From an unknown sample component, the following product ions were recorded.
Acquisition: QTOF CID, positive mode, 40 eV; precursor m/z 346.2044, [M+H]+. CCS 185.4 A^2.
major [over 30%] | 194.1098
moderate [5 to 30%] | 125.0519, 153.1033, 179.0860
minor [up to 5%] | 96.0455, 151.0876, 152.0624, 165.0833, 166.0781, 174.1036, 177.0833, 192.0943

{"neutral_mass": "345.1965", "precursor_ion": "C18H25FN5O+", "formula": "C18H24FN5O", "rdbe": "9", "groups": "tertiary amine, aniline nitrogen, pyridine, pyrrolidine, pyrimidine, aryl fluoride", "smiles": "CCc1ncnc(N2CCC(Oc3ccnc(CN(C)C)c3)C2)c1F"}
